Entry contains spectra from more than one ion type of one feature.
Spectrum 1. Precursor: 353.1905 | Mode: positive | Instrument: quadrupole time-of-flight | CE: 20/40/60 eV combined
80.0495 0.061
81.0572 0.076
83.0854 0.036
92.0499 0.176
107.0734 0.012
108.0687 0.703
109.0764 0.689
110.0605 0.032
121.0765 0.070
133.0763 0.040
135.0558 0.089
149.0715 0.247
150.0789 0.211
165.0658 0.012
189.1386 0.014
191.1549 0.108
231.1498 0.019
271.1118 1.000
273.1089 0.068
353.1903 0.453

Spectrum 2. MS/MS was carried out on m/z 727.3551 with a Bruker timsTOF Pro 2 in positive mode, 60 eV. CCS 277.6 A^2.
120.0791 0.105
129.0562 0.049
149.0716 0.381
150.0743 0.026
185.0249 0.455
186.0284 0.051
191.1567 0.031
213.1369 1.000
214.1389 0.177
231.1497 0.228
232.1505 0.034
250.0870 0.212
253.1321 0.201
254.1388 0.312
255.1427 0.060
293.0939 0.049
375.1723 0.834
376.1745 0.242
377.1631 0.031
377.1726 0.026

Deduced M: 352.1832 from 353.1905 as [M+H]+, 352.1829 from 727.3551 as [2M+Na]+.
Q: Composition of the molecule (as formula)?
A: C18H28N2O3S
Q: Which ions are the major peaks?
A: from the [M+H]+ precursor, 271.1118 C12H19N2O3S+, 150.0789 C8H10N2O+, 149.0715 C8H9N2O+, 109.0764 C6H9N2+, 108.0687 C6H8N2+
Q: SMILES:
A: Cc1ccn(C(=O)CS(=O)(=O)CC(C)C)c(=NC2CCCCC2)c1
